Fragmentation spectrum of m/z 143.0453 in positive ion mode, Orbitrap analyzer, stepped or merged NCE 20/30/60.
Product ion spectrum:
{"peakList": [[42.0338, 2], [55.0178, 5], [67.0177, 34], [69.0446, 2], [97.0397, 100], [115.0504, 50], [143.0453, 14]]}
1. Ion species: [M+H]+
2. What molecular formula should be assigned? C5H6N2O3
3. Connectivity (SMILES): O=C(O)CC1=NNC(=O)C1
